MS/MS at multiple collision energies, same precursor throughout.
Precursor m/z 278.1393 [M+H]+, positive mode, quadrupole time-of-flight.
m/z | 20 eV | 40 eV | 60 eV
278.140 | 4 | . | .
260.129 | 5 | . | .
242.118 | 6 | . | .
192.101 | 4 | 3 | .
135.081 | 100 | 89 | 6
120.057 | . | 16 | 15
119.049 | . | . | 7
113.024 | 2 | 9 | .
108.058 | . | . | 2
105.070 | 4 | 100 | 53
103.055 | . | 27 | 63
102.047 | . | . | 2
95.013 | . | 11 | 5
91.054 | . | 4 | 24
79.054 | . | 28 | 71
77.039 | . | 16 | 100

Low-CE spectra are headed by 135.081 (C9H11O+); high-CE spectra are headed by 77.039 (C6H5+).
Annotated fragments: 135.081 C9H11O+, 120.057 C8H8O+, 105.070 C8H9+, 103.055 C8H7+, 95.013 C5H3O2+, 91.054 C7H7+, 79.054 C6H7+, 77.039 C6H5+. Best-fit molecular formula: C15H19NO4. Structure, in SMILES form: COc1ccccc1CCN(C)C(=O)C1(C(=O)O)CC1.
